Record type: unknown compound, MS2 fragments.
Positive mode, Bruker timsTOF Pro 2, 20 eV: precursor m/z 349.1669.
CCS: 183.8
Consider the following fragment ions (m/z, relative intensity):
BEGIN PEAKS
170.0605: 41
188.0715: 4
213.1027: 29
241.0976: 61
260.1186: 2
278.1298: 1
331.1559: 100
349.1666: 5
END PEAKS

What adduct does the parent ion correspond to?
[M+H]+
If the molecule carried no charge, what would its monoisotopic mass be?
348.1586
Give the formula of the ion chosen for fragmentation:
C20H21N4O2+
Q: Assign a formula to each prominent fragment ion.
331.1559 C20H19N4O+, 241.0976 C14H13N2O2+, 213.1027 C13H13N2O+, 170.0605 C11H8NO+
Calculated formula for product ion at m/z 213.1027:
C13H13N2O+
Which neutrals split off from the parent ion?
H2O (water) to 331.1559
MolecularFormula:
C20H20N4O2
Unsaturation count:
13
Moieties:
amide; benzene ring; pyridine
Please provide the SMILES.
Cc1ccc(NC(=O)CN(C)C(=O)c2cccc3ccc(C)nc23)nc1
